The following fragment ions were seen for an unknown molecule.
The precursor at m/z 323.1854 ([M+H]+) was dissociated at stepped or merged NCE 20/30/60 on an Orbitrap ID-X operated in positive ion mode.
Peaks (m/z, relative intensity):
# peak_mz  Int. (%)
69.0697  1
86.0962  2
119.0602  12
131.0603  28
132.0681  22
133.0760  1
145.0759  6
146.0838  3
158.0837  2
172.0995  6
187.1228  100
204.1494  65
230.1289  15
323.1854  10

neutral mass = 322.1794
formula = C19H22N4O
smiles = CCC(C)C(NC(=O)Nc1ccccc1)c1nc2ccccc2[nH]1
